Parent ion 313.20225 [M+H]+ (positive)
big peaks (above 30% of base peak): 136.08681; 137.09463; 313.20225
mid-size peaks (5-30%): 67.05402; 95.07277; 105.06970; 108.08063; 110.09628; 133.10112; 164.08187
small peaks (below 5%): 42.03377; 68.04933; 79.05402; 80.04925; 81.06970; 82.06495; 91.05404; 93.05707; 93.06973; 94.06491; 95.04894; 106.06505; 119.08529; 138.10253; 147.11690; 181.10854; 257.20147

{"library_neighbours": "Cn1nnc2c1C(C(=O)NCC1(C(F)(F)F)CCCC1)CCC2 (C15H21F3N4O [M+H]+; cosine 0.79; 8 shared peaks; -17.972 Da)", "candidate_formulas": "C18H24N4O (-0.1 ppm), C14H29FO6 (+0.5 ppm), C8H22F2N10O (+1.2 ppm), C18H32S2 (+1.4 ppm), C15H25FN4O2 (-3.8 ppm); 11 CHNOPSFCl formulas within 5 ppm", "formula": "C18H24N4O", "fragments": "164.08187 C8H10N3O+, 137.09463 C7H11N3+, 136.08681 C7H10N3+, 133.10112 C10H13+, 108.08063 C7H10N+", "smiles": "CCc1ccc(CCNC(=O)C2CCCc3nnn(C)c32)cc1", "name": "N-[2-(4-ethylphenyl)ethyl]-1-methyl-4,5,6,7-tetrahydro-1H-1,2,3-benzotriazole-7-carboxamide", "instrument": "Orbitrap ID-X", "collision_energy": "merged NCE 20/45/60"}
